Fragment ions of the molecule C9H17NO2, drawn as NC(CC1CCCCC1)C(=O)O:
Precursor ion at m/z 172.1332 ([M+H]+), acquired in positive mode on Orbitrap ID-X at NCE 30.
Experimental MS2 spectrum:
strong (>30%): 126.1281 [C8H16N+]
medium (5-30%): 44.0496 [C2H6N+] 55.0543 [C4H7+] 83.0857 [C6H11+] 109.1015 [C8H13+]
weak (<5%): 67.0543 [C5H7+] 172.1340 [C9H18NO2+]
